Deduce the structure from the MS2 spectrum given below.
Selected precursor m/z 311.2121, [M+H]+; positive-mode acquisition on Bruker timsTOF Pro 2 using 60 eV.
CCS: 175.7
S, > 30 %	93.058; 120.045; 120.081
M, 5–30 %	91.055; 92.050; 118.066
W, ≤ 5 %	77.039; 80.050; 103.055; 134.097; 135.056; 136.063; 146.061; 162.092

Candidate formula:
C20H26N2O
Molecular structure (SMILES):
CC(CCc1ccccc1)NC(=O)C(c1cccnc1)C(C)C
